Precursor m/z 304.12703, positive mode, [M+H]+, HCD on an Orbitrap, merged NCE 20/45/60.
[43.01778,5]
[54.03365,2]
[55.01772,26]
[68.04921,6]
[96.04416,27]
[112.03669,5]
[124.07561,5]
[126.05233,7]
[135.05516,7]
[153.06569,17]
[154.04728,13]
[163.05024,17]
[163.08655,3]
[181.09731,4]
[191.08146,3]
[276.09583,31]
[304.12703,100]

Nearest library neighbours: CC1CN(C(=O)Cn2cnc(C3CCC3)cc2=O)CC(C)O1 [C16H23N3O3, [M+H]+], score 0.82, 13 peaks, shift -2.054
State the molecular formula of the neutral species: C13H16F3N3O2
Which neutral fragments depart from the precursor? C2H4 (ethylene) to 276.09583
Structure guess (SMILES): CN(CC(F)(F)F)C(=O)Cn1cnc(C2CCC2)cc1=O
